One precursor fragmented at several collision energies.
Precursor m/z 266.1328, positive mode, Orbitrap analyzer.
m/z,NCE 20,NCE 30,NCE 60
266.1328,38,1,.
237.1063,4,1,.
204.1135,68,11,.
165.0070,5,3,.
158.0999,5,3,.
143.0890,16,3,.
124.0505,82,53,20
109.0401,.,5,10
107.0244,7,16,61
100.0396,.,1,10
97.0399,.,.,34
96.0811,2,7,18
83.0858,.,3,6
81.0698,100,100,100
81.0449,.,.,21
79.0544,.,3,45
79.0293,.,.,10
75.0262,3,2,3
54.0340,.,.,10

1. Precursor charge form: [M+H]+
2. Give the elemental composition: C13H19N3OS
3. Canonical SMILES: CCSC1CCCC(NC(=O)c2cncnc2)C1
